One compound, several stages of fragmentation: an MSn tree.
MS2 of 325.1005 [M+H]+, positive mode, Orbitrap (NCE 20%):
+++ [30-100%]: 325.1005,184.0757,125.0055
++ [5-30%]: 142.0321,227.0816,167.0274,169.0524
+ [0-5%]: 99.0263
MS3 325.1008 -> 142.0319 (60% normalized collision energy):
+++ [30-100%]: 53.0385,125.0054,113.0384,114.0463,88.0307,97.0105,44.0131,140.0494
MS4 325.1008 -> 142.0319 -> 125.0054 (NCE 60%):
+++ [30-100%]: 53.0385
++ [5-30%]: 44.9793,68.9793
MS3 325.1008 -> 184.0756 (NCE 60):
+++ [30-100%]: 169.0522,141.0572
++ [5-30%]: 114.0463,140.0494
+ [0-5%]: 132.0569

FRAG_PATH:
C18H17N2O2S+ -(C12H9NO)-> C6H8NOS+ -(H3N)-> C6H5OS+
C18H17N2O2S+ -(C6H7NOS)-> C12H10NO+
{"formula": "C18H16N2O2S", "smiles": "COc1ccc(C=NNC(=O)c2sccc2C)c2ccccc12"}
